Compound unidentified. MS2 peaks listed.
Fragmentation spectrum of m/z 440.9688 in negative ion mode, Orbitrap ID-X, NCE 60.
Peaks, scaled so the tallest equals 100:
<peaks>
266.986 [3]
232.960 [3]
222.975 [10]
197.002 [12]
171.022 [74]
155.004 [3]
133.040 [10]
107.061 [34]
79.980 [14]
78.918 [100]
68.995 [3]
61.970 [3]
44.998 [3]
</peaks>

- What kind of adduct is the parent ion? [M+Cl]-
- Molecular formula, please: C17H15BrN2O3S
- Putative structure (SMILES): NS(=O)(=O)c1cccc(NC(=O)C2C3Cc4c(Br)cccc4C32)c1
